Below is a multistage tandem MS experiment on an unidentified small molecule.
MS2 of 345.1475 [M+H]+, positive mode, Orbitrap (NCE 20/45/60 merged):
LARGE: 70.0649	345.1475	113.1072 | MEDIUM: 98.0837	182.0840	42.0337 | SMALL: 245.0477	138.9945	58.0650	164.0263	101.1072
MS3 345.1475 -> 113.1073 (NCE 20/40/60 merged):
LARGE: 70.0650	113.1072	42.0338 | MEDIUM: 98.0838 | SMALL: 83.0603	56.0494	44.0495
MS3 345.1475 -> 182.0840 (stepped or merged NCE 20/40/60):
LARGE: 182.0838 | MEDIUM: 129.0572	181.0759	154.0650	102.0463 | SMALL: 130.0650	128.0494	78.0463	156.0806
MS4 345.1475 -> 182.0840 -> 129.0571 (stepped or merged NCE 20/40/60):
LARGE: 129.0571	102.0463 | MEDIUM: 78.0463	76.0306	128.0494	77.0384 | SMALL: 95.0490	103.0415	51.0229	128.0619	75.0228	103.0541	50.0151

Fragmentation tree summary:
C18H22ClN4O+ -(C12H9ClN2O)-> C6H13N2+
C18H22ClN4O+ -(C6H12ClN2O)-> C12H10N2+ -(C3H3N)-> C9H7N+
{"formula": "C18H21ClN4O", "smiles": "CN1CCN(CC(C#N)Cc2cc(-c3ccccc3Cl)on2)CC1"}
